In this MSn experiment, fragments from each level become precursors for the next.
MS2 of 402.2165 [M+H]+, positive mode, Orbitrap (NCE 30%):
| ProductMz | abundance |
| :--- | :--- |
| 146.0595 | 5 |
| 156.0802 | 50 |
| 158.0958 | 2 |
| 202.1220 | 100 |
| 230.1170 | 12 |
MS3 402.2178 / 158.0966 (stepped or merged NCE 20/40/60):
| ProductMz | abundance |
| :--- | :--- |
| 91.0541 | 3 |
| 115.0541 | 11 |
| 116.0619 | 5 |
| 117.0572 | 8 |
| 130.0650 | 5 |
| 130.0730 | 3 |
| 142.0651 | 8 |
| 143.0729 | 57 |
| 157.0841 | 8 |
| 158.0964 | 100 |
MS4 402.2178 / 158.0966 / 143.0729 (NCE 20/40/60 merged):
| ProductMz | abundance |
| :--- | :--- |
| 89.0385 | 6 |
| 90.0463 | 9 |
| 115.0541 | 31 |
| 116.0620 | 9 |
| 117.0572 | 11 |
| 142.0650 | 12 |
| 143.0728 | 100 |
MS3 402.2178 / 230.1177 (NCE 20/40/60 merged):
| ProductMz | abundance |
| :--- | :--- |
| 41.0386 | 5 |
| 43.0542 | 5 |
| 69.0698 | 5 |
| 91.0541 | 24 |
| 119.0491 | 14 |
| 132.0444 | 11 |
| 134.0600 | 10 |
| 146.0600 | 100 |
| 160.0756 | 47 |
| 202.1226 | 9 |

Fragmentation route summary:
C25H28N3O2+, minus C14H16N2O2 gives C11H12N+, minus CH3 gives C10H9N+
C25H28N3O2+, minus C11H12N2 gives C14H16NO2+
1. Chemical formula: C25H27N3O2
2. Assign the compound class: Organic acids and derivatives > Carboxylic acids and derivatives > Amino acids, peptides, and analogues
3. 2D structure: c12ccccc1c1c([nH]2)CCN(C(=O)C(CC(C)C)N2Cc3ccccc3C2=O)C1
